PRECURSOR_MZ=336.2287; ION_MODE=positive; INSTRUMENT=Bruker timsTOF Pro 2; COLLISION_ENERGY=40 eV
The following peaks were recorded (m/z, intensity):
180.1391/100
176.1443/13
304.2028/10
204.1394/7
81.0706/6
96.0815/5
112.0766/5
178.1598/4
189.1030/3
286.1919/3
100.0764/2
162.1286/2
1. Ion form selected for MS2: [M+H]+
2. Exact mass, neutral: 335.2209
3. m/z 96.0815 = C6H10N+
4. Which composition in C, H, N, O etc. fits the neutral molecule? C18H29N3O3
5. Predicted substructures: alcohol; methoxy; tertiary amine; piperidine
6. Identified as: 3-[(3-cyclopropyl-1,2,4-oxadiazol-5-yl)methyl]-1-[(1-methoxycyclopentyl)methyl]piperidin-3-ol
7. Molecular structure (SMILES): COC1(CN2CCCC(O)(Cc3nc(C4CC4)no3)C2)CCCC1
